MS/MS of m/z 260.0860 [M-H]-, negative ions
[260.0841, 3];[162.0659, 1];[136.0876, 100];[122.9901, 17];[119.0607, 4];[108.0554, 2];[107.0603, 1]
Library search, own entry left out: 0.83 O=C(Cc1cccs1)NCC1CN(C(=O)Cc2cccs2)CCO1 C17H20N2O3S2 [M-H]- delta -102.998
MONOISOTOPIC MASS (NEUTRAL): 261.0936
Formula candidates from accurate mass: C12H17ClFNO2 (+0.4 ppm), C13H15N3OS (-1.2 ppm), C10H13F2N3O3 (+3.0 ppm), C11H20NO2PS (-7.5 ppm); 22 CHNOPSFCl formulas within 10 ppm
Chemical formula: C13H15N3OS
What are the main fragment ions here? 136.0876 C7H10N3-; 122.9901 C6H3OS-; 119.0607 C7H7N2-
Ring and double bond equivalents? 8
Which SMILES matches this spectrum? O=C(Cc1cccs1)N1CCCC1c1ncc[nH]1
Instrument: Bruker timsTOF Pro 2
Collision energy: 20 eV
CCS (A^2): 159.3
